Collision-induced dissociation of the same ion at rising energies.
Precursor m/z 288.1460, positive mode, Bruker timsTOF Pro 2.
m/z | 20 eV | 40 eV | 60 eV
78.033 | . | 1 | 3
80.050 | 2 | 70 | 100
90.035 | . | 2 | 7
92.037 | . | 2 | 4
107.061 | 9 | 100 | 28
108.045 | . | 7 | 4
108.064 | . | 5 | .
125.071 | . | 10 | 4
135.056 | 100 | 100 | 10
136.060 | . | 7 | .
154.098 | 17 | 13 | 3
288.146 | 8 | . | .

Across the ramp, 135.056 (C7H7N2O+) is the base peak at the low end and 80.050 (C5H6N+) at the high end.
Selected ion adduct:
[M+H]+
Molecular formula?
C14H17N5O2
Identify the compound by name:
5-[1-(3-cyclopropyl-1H-pyrazole-4-carbonyl)pyrrolidin-3-yl]-3-methyl-1,2,4-oxadiazole
Molecular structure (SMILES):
Cc1noc(C2CCN(C(=O)c3c[nH]nc3C3CC3)C2)n1
